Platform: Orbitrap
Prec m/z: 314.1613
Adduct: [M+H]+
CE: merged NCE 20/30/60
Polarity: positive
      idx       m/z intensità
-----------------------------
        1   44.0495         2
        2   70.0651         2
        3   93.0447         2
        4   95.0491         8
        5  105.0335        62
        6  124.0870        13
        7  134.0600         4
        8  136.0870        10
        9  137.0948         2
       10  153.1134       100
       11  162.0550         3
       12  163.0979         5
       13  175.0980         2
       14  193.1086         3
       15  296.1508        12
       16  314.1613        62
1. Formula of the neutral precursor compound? C16H19N5O2
2. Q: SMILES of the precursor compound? CN(C)c1ccnc(CNC(=O)CNC(=O)c2ccccc2)n1
